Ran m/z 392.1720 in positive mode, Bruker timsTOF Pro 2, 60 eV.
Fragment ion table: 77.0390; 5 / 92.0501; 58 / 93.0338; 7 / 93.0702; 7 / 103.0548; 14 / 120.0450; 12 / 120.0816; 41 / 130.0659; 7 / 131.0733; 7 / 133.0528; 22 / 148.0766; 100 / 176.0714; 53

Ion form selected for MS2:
[M+H]+
Neutral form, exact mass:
391.1644
Composition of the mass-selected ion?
C21H22N5O3+
What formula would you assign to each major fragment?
176.0714 C10H10NO2+; 148.0766 C9H10NO+; 120.0816 C8H10N+; 120.0450 C7H6NO+; 92.0501 C6H6N+
What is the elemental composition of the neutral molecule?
C21H21N5O3
Anyone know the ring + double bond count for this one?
14
SMILES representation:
CCC(=O)Nc1cccc(C(=O)Nc2cc(C(N)=O)ccc2-n2cc(C)cn2)c1
So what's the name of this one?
4-(4-methyl-1H-pyrazol-1-yl)-3-(3-propanamidobenzamido)benzamide
